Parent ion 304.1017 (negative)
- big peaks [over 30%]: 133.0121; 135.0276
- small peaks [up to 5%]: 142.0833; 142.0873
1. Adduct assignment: [M-H]-
2. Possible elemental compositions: C16H19NO3S (+1.4 ppm), C10H20N5O2PS (+4.7 ppm), C9H22ClFN3O3P (+6.0 ppm), C16H16FNO4 (+8.7 ppm), C10H19ClF3N3O2 (-9.2 ppm); 38 CHNOPSFCl formulas within 10 ppm
3. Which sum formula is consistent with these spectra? C16H19NO3S
4. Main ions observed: 135.0276 C8H7S-; 133.0121 C8H5S-
5. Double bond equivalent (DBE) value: 8
6. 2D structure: C1CC(NC(=O)C2CSc3ccccc32)CCC1C(=O)O
7. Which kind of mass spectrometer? Bruker timsTOF Pro 2
8. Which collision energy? 60 eV
9. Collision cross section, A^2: 182.8
